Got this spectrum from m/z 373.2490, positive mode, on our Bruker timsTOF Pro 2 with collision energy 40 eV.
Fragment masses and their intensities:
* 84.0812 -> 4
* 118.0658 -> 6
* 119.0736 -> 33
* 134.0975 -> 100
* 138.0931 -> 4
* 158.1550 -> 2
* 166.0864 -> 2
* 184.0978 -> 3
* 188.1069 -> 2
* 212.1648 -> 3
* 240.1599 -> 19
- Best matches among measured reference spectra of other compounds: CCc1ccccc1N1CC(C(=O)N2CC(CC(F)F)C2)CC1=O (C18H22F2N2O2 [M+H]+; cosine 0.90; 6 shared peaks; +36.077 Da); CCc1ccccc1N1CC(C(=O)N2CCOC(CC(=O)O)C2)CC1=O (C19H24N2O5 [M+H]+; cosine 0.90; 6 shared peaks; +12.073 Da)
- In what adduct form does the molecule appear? [M+H]+
- Neutral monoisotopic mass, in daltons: 372.2413
- Top-ranked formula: C22H32N2O3
- Product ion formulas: 240.1599 C13H22NO3+; 134.0975 C9H12N+; 119.0736 C8H9N+
- Number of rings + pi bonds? 8
- Any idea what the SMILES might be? CCc1ccccc1N1CC(C(=O)N2CCC(OCC(C)C)CC2)CC1=O
